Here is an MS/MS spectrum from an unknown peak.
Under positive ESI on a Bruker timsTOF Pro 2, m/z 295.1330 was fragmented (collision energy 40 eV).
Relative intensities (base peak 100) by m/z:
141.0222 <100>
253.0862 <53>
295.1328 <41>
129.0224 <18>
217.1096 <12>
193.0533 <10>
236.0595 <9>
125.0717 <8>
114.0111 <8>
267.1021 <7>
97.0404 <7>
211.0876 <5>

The [M+H]+ assignment implies a neutral mass of 295.1330 - 1.0073 = 294.1257 Da.
Taking C14H19ClN4O from the 32 candidates at 10 ppm (+3.3 ppm error, RDBE 7).
Explained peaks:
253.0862 C11H14ClN4O+, loss of propene (C3H6)
236.0595 C11H11ClN3O+, loss of C3H9N
193.0533 C10H10ClN2+, loss of C4H10N2O
141.0222 C6H6ClN2+, loss of C8H14N2O
129.0224 C5H6ClN2+, loss of C9H14N2O
125.0717 C6H9N2O+, loss of C8H11ClN2
114.0111 C5H5ClN+, loss of C9H15N3O
Formula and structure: C14H19ClN4O; N1(C(C)C)C(=O)NC2CN(c3ccncc3Cl)CCC21
